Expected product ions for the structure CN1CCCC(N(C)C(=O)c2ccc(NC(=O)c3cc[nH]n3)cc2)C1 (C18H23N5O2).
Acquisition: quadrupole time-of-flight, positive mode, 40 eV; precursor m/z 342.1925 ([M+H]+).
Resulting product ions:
95.025 (12) "C4H3N2O+", 98.097 (31) "C6H12N+", 120.045 (32) "C7H6NO+", 121.030 (46), 214.062 (100) "C11H8N3O2+"
CCS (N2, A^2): 179.3
